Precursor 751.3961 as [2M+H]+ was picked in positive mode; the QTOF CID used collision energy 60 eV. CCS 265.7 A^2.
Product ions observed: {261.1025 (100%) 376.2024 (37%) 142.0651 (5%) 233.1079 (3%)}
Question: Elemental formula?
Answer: C23H25N3O2
Question: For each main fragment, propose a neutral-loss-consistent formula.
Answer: 376.2024 C23H26N3O2+, 261.1025 C17H13N2O+, 142.0651 C10H8N+
Question: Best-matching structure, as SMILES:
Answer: O=C(c1cccc(NCc2cnc3ccccc3c2)c1)N1CCCC(CO)C1
